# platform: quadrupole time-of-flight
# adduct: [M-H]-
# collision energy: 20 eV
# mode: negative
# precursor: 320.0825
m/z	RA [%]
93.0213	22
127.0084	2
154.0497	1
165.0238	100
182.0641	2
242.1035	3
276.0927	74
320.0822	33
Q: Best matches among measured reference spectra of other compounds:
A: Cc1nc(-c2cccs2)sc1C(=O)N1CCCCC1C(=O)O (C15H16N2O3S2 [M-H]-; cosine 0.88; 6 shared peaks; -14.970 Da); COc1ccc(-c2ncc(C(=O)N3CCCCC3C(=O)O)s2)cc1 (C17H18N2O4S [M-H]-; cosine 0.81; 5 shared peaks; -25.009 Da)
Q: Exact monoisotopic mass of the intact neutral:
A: 321.0896
Q: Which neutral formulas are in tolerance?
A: C13H15N5O3S (+0.7 ppm), C12H17ClFN3O4 (+1.9 ppm), C11H20ClF3NO2P (+7.9 ppm), C8H21FN3O5PS (-8.0 ppm); 63 CHNOPSFCl formulas within 10 ppm
Q: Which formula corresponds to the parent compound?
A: C13H15N5O3S
Q: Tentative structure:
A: Cc1nc(-c2nnc[nH]2)sc1C(=O)N1CCCCC1C(=O)O
